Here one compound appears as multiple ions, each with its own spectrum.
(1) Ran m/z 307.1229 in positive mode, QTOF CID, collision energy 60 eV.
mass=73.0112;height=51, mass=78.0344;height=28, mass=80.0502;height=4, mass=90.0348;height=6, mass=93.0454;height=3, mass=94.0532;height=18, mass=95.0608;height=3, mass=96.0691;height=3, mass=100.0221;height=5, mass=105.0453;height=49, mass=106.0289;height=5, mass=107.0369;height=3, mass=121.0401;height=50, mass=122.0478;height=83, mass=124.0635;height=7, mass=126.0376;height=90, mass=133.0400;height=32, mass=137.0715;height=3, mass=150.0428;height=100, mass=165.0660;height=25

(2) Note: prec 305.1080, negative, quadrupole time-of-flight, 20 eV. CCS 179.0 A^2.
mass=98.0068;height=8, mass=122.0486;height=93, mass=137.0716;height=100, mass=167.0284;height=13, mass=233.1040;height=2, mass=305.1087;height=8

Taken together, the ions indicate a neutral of 306.1156 from 307.1229 as [M+H]+, 306.1153 from 305.1080 as [M-H]-.
Question: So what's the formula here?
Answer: C14H18N4O2S
Question: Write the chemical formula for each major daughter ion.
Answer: from the [M+H]+ precursor, 150.0428 C7H6N2O2+, 126.0376 C6H8NS+, 122.0478 C6H6N2O+, 121.0401 C6H5N2O+, 105.0453 C6H5N2+
Question: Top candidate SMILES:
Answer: COc1ccc(NC(=O)NC(C)c2ncc(C)s2)c(C)n1
